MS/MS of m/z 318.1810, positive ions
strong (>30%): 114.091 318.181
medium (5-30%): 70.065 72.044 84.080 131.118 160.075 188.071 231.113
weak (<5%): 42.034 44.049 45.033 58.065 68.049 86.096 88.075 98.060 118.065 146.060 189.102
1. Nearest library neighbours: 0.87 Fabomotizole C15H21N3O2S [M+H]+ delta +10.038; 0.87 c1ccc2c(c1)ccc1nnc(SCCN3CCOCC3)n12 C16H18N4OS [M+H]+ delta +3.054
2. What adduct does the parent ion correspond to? [M+H]+
3. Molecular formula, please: C17H23N3O3
4. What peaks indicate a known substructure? 70.065 = pyrrolinium (proline/pyrrolidine immonium)
5. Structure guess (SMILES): Cc1ccc(N2C(=O)CC(NCCN3CCOCC3)C2=O)cc1
6. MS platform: Orbitrap ID-X
7. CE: merged NCE 20/30/60
